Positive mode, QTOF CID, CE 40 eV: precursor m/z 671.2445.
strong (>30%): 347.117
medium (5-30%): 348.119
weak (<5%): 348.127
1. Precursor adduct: [2M+Na]+
2. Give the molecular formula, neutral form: C19H17FN2O2
